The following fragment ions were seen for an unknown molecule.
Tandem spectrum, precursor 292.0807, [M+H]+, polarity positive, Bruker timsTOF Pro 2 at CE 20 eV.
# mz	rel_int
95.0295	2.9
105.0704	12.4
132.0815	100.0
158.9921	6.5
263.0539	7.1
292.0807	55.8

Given [M+H]+, one obtains M = 292.0807 - 1.0073 = 291.0734 Da.
Accurate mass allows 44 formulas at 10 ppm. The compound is C15H14FNO2S (+1.7 ppm, 9 rings plus double bonds).
How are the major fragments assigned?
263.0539 C14H12FO2S+, loss of CH3N
158.9921 C6H4FO2S+, loss of C9H11N
105.0704 C8H9+, loss of C7H6FNO2S
Which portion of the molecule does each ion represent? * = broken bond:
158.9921 *S(=O)(=O)c1cccc(F)c1
Assigned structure c1ccc(F)cc1S(=O)(=O)N1CCc2ccccc2C1; molecular formula C15H14FNO2S.
